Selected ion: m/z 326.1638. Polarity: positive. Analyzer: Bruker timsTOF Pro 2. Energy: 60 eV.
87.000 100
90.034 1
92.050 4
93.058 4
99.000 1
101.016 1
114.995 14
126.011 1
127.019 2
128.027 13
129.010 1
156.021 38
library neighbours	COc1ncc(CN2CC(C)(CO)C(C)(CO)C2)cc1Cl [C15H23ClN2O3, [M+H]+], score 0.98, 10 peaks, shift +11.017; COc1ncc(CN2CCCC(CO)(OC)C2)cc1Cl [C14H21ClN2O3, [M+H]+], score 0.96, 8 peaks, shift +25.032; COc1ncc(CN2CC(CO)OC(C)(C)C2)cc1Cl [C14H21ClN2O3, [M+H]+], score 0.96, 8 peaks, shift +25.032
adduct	[M+H]+
candidate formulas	C16H24ClN3O2 (+2.5 ppm), C15H29Cl2NO2 (-3.1 ppm), C11H22ClF2N7 (-8.6 ppm); 31 CHNOPSFCl formulas within 10 ppm
formula	C16H24ClN3O2
fragments	156.021 C7H7ClNO+; 128.027 C6H7ClN+; 93.058 C6H7N+; 92.050 C6H6N+
smiles	COc1ncc(CN2CCCC(C(=O)NC(C)C)C2)cc1Cl
name	(3S)-1-[(5-chloro-6-methoxypyridin-3-yl)methyl]-N-(propan-2-yl)piperidine-3-carboxamide
